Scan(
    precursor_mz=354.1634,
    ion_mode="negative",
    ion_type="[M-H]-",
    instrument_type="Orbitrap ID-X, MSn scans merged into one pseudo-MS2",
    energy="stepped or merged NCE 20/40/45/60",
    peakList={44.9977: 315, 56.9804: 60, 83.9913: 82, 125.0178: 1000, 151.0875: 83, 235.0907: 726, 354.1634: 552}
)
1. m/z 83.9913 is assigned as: C3H2NS-
2. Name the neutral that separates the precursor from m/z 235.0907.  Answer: C8H9N
3. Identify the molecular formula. C20H25N3OS
4. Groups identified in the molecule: amide, tertiary amine, benzene ring, thiazole
5. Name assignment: N-{5-BENZYL-4H,5H,6H,7H-[1,3]THIAZOLO[5,4-C]PYRIDIN-2-YL}CYCLOHEXANECARBOXAMIDE
6. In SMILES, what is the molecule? O=C(Nc1nc2c(s1)CN(Cc1ccccc1)CC2)C1CCCCC1
